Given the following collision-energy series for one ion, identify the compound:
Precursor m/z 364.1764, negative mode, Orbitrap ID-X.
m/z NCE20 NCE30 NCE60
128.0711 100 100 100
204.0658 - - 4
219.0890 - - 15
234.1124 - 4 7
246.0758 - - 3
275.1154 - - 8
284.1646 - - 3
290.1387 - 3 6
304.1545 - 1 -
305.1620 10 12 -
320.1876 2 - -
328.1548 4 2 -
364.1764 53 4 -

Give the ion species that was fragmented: [M-H]-. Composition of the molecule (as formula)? C19H27NO6. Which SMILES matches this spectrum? C(C)C(C(=O)N1CCCCC1C(=O)O)c1cc(OC)c(OC)c(OC)c1.
